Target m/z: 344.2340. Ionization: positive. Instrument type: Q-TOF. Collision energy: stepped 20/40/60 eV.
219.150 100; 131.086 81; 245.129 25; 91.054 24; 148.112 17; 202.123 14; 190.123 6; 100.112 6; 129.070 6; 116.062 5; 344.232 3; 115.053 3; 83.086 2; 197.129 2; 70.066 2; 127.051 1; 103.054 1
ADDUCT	[M+H]+
FORMULA	C20H29N3O2
DIAGNOSTIC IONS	91.054 = benzyl/tropylium
GROUPS	amide, urea, benzene ring, pyrrolidine
SMILES	O=C(NCCC(=O)N1CCCC1c1ccccc1)NC1CCCCC1
